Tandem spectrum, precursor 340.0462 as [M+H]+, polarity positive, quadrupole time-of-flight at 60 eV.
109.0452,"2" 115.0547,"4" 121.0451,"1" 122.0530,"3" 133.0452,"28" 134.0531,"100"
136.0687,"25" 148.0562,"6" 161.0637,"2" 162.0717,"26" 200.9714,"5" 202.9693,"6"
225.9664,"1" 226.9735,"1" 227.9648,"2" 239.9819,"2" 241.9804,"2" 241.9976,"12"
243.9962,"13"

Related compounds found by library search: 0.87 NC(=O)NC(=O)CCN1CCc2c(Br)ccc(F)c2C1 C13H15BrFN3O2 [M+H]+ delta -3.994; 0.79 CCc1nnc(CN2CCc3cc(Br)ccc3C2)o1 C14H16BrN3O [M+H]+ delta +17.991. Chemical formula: C14H15BrFN3O. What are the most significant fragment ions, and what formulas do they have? 241.9976 C10H10BrFN+; 200.9714 C8H7BrF+; 162.0717 C10H9FN+; 148.0562 C9H7FN+; 136.0687 C9H9F+; 134.0531 C9H7F+; 133.0452 C9H6F+; 115.0547 C9H7+. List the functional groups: tertiary amine, benzene ring, aryl fluoride, aryl bromide. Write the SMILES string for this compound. CCc1nnc(CN2CCc3c(Br)ccc(F)c3C2)o1. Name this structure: 5-bromo-2-[(5-ethyl-1,3,4-oxadiazol-2-yl)methyl]-8-fluoro-1,2,3,4-tetrahydroisoquinoline.
